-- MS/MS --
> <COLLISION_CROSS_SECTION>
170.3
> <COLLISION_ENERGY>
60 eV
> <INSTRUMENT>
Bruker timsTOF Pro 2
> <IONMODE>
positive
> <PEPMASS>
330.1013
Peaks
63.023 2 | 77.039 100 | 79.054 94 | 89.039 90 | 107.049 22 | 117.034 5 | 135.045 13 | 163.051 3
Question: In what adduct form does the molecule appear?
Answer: [M+H]+
Question: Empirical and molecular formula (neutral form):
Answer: C14H19NO6S
Question: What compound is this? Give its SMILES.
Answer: CN(CC1COCCO1)S(=O)(=O)c1ccc(CC(=O)O)cc1
